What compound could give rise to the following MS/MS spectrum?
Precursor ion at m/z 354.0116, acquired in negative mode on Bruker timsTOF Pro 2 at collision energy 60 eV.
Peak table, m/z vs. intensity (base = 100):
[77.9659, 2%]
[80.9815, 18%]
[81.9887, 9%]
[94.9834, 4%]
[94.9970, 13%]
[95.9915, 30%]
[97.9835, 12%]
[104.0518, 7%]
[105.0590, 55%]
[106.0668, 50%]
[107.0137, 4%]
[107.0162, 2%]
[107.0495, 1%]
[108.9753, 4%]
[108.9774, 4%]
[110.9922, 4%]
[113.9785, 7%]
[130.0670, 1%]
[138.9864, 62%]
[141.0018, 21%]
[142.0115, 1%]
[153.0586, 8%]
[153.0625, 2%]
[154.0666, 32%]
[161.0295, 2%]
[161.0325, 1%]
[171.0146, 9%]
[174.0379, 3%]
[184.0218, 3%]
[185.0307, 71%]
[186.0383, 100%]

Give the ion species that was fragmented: [M-H]-. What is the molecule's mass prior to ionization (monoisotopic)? 355.0184. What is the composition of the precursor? C14H12NO6S2-. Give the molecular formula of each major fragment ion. 141.0018 C6H5O2S-, 138.9864 C6H3O2S-, 106.0668 C7H8N-, 105.0590 C7H7N-, 80.9815 C4HS-. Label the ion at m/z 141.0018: C6H5O2S-. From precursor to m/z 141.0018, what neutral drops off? C8H7NO4S. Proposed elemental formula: C14H13NO6S2. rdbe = 9. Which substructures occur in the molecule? carboxylic acid; ester; methoxy; aniline nitrogen; sulfonamide; benzene ring; thiophene. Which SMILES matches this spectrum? COC(=O)c1cc(S(=O)(=O)Nc2ccc(C)cc2C(=O)O)cs1.
